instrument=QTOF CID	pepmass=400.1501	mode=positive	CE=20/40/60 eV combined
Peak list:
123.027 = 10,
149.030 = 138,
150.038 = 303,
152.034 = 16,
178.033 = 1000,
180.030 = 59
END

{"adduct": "[M+H]+", "formula": "C21H22FN3O2S", "precursor_ion": "C21H23FN3O2S+", "name": "6-({[1-(2-fluorobenzoyl)piperidin-4-yl]amino}methyl)-3-methyl-2,3-dihydro-1,3-benzothiazol-2-one", "smiles": "c1(C(=O)N2CCC(NCc3ccc4c(c3)sc(=O)n4C)CC2)ccccc1F"}
